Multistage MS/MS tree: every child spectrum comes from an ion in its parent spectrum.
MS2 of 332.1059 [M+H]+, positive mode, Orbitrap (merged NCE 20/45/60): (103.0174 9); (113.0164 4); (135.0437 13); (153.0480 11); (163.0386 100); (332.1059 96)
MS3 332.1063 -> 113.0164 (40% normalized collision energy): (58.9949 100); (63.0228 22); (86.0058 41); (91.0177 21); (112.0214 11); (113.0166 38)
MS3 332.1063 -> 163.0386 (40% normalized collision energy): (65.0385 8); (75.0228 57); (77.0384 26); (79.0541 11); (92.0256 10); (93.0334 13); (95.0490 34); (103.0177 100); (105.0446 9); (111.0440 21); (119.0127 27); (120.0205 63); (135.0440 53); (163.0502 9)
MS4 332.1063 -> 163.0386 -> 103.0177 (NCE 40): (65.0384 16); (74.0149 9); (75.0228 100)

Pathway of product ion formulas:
C16H18N3O3S+ -(C12H13NO3)-> C4H5N2S+
C16H18N3O3S+ -(C7H11N3S)-> C9H7O3+ -(C2H4O2)-> C7H3O+
What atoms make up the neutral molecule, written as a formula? C16H17N3O3S. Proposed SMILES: N(C(=O)c1ccc(C(=O)OC)cc1)C1CCN(c2nccs2)C1.
